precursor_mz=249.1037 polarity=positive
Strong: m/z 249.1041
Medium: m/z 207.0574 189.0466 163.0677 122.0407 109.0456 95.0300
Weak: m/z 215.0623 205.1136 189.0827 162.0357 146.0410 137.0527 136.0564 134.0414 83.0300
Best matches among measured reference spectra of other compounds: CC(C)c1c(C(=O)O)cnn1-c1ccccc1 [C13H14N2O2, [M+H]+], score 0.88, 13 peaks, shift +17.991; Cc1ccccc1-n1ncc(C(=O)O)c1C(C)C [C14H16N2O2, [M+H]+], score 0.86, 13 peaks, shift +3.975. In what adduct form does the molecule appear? [M+H]+. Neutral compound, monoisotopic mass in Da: 248.0961. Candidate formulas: C13H13FN2O2 (+1.3 ppm), C8H14ClFN6 (+4.7 ppm), C16H12N2O (+5.9 ppm), C6H10F2N8O (+7.5 ppm), C13H16N2OS (-7.7 ppm); 17 CHNOPSFCl formulas within 10 ppm. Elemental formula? C13H13FN2O2. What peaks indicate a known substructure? 109.0456 = fluorobenzyl. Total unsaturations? 8. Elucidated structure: c1(-n2ncc(C(=O)O)c2C(C)C)ccc(F)cc1. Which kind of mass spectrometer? Bruker timsTOF Pro 2. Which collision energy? stepped 20/40/60 eV. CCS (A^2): 154.0.
